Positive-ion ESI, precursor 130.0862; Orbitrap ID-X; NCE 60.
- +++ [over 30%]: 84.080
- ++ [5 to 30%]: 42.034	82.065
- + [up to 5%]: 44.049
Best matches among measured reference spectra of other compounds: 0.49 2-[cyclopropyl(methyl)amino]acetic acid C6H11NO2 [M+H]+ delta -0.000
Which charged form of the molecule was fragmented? [M+H]+
Formulas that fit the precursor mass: C6H11NO2 (-0.4 ppm)
Formula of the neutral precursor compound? C6H11NO2
What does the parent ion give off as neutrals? CH2O2 (formic acid (or H2O + CO)) to 84.080
Compound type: Carboxylic acids and derivatives
Proposed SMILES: CN1CCCC1C(=O)O
Give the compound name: N-Methyl-L-proline
